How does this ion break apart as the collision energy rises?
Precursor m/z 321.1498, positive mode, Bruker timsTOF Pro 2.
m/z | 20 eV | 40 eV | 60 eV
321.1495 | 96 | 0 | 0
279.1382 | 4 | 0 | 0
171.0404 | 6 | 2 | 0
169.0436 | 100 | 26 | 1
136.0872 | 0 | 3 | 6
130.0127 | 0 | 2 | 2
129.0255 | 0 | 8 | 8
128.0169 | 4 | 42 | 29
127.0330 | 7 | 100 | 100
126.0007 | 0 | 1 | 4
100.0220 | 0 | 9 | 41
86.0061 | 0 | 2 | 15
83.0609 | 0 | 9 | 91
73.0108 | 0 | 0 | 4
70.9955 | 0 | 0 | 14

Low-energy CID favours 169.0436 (C7H9N2OS+), whereas high-energy CID favours 127.0330 (C5H7N2S+).
Adduct	[M+H]+
Fragments	169.0436 C7H9N2OS+; 127.0330 C5H7N2S+; 100.0220 C4H6NS+; 86.0061 C3H4NS+
Formula	C14H20N6OS
Smiles	CC(=O)N(C)c1nc(CNC2CCc3nc(C)nn3C2)cs1
